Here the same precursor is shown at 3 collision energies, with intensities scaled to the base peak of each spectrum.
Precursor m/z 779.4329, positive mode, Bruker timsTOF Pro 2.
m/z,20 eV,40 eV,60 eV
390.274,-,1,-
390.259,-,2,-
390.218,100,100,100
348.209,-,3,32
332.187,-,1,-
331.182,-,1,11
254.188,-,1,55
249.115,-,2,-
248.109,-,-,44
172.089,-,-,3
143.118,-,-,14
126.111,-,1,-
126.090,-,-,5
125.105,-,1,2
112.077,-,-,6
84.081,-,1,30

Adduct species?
[2M+H]+
Identify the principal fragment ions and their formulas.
390.218 C21H29FN3O3+, 348.209 C19H27FN3O2+, 331.182 C19H24FN2O2+, 248.109 C14H15FNO2+, 143.118 C7H15N2O+, 84.081 C5H10N+
Predicted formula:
C21H28FN3O3
Output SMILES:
O=C(C1CCCN(C(=O)Cc2ccc(F)cc2)C1)N1CCCC(NC(C)=O)C1
